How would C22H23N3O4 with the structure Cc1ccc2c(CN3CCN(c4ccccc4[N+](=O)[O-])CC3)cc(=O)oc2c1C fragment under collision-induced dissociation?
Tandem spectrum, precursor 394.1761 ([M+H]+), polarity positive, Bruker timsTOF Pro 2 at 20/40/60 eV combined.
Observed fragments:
        Mass    abundance
-------------------------
      91.054         0.06
     119.061         0.21
     128.062         0.06
     131.061         0.11
     132.068         0.07
     143.086         0.07
     145.075         0.08
     159.081         0.31
     161.086         0.05
     172.088         0.11
     173.096         0.06
     175.076         0.07
     230.118         0.06
     258.113         0.07
     394.176         1.00
CCS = 198.3
